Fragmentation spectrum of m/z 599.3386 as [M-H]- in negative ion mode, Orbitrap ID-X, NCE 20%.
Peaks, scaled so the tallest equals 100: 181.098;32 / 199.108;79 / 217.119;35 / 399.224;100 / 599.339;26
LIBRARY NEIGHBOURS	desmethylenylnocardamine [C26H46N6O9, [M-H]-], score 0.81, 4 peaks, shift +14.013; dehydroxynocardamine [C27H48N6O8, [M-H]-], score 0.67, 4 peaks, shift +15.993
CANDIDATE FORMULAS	C34H45ClN8 (+0.5 ppm), C27H48N6O9 (-4.0 ppm), C32H53ClO8 (+5.0 ppm); 153 CHNOPSFCl formulas within 5 ppm
FORMULA	C27H48N6O9
PRECURSOR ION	C27H47N6O9-
CLASS	Macrolactams
NP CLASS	Amino acids and Peptides; Oligopeptides; Cyclic peptides
SMILES	O=C1CCC(=O)NCCCCCN(O)C(=O)CCC(=O)NCCCCCN(O)C(=O)CCC(=O)NCCCCCN1O
NAME	Nocardamine
MAIN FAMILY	Streptomycetaceae
